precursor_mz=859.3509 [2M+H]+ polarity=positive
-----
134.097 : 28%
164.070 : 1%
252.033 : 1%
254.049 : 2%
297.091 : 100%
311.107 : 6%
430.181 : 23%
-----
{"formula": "C22H27N3O4S", "fragments": "134.097 C9H12N+", "rdbe": "11", "smiles": "c1cccc(C2CN(C)CCN2C(=O)c2ccc(S(=O)(=O)CC(=O)N(C)C)cc2)c1", "instrument": "Bruker timsTOF Pro 2", "collision_energy": "60 eV", "ccs": "285.7"}
